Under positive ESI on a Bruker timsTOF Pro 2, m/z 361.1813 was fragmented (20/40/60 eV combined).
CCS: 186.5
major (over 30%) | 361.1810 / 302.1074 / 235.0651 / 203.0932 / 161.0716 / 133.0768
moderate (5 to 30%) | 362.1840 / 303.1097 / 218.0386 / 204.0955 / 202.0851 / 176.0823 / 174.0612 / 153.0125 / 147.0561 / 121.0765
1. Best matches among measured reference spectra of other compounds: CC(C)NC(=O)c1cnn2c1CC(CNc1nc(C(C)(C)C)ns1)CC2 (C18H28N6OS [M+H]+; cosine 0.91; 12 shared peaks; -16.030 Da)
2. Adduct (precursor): [M+H]+
3. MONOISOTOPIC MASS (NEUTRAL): 360.1732
4. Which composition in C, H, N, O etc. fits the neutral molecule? C17H24N6OS
5. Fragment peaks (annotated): 302.1074 C14H16N5OS+, 176.0823 C9H10N3O+, 161.0716 C9H9N2O+, 147.0561 C8H7N2O+, 133.0768 C8H9N2+, 121.0765 C7H9N2+
6. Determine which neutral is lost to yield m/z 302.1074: C3H9N
7. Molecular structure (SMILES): CC(C)NC(=O)c1cnn2c1CC(CNc1nc(C3CC3)ns1)CC2
